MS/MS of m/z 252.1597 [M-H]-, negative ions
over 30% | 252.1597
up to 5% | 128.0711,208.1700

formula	C14H23NO3
rdbe	4
smiles	CC1(C)C(C(=O)N2CCC(C(=O)O)CC2)C1(C)C
instrument	Orbitrap ID-X
collision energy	20% (normalized)
